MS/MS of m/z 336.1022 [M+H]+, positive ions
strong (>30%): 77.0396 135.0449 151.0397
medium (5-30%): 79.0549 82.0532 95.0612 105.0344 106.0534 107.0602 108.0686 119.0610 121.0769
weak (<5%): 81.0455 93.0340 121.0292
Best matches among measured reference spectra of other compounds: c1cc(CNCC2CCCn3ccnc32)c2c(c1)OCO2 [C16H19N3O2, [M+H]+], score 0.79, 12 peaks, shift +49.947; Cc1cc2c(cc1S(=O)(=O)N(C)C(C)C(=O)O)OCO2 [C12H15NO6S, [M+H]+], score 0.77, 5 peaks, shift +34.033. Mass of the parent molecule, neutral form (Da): 335.0940. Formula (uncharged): C15H17N3O4S. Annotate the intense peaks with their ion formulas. 135.0449 C8H7O2+, 105.0344 C7H5O+, 77.0396 C6H5+. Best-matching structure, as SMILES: c1c[nH]c(C2CCCN2S(=O)(=O)c2cc3c(cc2C)OCO3)n1. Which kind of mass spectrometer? Bruker timsTOF Pro 2. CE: 60 eV. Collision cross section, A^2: 173.8.
